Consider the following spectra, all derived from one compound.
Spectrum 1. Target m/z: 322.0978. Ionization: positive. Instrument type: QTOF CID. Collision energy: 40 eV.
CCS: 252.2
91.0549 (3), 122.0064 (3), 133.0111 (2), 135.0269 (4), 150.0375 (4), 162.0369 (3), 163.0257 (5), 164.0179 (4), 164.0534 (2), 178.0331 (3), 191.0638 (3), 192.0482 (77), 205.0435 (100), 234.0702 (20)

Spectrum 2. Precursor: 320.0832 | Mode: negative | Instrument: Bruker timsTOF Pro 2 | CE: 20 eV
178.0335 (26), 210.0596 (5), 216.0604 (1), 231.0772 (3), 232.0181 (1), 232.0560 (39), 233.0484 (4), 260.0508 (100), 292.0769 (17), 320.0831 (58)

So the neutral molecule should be 321.0905 from 322.0978 as [M+H]+, 321.0905 from 320.0832 as [M-H]-.
Question: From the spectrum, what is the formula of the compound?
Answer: C13H15N5O3S
Question: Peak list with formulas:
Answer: from the [M+H]+ precursor, 192.0482 C10H10NOS+, 164.0179 C8H6NOS+, 150.0375 C8H8NS+, 135.0269 C8H7S+, 122.0064 C6H4NS+
Question: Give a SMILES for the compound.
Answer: COC(=O)c1c(NC(=O)Cn2cnnn2)sc2c1CCCC2
